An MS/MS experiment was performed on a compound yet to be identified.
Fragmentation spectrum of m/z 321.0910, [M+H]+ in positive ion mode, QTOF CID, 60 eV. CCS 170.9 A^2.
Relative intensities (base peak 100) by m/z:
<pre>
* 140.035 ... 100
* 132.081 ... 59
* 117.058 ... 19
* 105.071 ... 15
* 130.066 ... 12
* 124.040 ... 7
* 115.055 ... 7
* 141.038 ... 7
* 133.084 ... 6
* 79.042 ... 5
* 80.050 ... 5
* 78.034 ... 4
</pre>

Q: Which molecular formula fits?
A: C15H16N2O4S
Q: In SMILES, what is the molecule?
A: Cn1cc(S(=O)(=O)N2CCc3ccccc3C2)cc1C(=O)O
